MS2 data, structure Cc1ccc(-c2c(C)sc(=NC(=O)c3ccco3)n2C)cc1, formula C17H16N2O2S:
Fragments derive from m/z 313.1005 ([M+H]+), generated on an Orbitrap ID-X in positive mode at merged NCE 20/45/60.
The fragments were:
95.0126 82
161.0419 2
217.0794 6
218.0872 2
219.0952 2
220.0792 18
245.0744 17
313.1004 100
